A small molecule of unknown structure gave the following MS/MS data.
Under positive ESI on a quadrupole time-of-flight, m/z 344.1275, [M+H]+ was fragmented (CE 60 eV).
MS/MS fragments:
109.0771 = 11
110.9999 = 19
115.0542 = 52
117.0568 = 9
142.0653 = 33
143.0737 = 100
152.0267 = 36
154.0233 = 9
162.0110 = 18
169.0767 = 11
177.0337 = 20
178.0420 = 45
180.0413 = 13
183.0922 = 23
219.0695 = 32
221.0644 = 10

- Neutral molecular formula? C17H18ClN5O
- Give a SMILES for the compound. Cc1nn(-c2ccc(Cl)cc2)c(C)c1CNc1nnc(C2CC2)o1
- Which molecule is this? N-{[1-(4-chlorophenyl)-3,5-dimethyl-1H-pyrazol-4-yl]methyl}-5-cyclopropyl-1,3,4-oxadiazol-2-amine
